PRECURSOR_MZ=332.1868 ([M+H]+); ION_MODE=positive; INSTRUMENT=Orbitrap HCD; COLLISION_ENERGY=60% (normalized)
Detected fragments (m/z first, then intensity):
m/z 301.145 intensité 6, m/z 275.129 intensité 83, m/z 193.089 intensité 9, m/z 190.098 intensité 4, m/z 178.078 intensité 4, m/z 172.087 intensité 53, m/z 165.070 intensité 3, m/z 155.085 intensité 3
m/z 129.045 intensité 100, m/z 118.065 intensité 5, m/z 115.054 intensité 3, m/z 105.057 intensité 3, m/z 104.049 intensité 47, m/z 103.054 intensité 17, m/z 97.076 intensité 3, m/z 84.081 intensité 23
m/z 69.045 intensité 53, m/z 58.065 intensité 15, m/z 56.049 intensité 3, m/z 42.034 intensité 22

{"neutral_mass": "331.1797", "precursor_ion": "C20H22N5+", "fragments": "275.129 C17H15N4+; 84.081 C5H10N+; 69.045 C3H5N2+; 58.065 C3H8N+; 42.034 C2H4N+", "formula": "C20H21N5", "rdbe": "13", "groups": "tertiary amine; aniline nitrogen; benzene ring; piperazine", "smiles": "c1(-c2ccccc2)nc(N2CCN(C)CC2)nnc1-c1ccccc1"}
